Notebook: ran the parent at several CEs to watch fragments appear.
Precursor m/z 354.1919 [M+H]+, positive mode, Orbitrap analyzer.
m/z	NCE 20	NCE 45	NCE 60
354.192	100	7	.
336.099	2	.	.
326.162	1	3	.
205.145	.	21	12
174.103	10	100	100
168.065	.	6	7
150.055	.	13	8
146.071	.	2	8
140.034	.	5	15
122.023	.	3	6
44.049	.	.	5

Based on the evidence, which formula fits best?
C19H23N5O2
Propose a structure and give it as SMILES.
CCOc1ncccc1C(=O)N(C)C1CN(c2cc3c(nn2)CCC3)C1
